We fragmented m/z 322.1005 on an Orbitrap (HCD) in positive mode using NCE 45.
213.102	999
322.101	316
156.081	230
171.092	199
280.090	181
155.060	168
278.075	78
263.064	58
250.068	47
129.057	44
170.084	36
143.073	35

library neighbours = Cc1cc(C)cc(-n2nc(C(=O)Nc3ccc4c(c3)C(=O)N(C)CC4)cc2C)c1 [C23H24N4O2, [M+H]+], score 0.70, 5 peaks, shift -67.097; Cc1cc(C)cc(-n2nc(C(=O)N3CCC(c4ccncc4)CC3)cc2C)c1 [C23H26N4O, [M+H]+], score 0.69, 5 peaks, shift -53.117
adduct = [M+H]+
formula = C18H15N3OS
groups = amide; benzene ring; pyridine; thiophene
smiles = c1(C2CC(c3cccs3)=NN2C(C)=O)ccc2ncccc2c1
